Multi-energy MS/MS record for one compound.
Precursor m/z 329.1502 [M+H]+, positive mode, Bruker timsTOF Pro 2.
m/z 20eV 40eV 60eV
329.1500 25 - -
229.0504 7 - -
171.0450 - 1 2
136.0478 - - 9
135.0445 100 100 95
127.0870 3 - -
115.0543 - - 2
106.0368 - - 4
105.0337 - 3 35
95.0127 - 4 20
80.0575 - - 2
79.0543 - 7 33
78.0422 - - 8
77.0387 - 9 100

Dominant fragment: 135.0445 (C8H7O2+) at low energy, 77.0387 (C6H5+) at high energy.
{"fragments": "135.0445 C8H7O2+; 105.0337 C7H5O+; 95.0127 C5H3O2+; 79.0543 C6H7+; 77.0387 C6H5+", "formula": "C18H20N2O4", "smiles": "O=C(c1ccoc1)N1CCC(NCc2cccc3c2OCO3)CC1"}
